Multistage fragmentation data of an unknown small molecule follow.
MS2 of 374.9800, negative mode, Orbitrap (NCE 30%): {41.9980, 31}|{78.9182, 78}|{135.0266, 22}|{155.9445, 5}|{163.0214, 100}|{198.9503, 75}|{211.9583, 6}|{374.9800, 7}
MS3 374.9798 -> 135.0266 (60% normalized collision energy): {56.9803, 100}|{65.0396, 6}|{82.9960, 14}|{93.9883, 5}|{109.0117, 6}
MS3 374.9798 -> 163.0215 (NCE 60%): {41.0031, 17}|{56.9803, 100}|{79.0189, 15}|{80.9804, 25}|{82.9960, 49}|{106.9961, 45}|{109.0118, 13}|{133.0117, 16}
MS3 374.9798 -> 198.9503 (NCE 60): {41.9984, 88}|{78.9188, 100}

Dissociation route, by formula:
C16H12BrN2O2S- -(C8H5BrN2O2)-> C8H7S-
C16H12BrN2O2S- -(C7H5BrN2O)-> C9H7OS-
C16H12BrN2O2S- -(C10H8OS)-> C6H4BrN2O-
1. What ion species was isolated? [M-H]-
2. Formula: C16H13BrN2O2S
3. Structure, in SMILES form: O=C(NCC(c1ccsc1)c1ccco1)c1cncc(Br)c1
